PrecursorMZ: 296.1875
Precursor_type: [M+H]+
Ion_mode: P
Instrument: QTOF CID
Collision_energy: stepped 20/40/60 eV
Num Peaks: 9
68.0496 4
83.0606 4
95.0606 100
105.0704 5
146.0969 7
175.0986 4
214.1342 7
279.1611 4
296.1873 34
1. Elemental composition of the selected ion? C17H22N5+
2. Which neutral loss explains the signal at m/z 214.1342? C4H6N2
3. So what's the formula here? C17H21N5
4. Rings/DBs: 10
5. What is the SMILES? Cc1ccc(C)c(-n2ncc(NCc3cn(C)cn3)c2C)c1
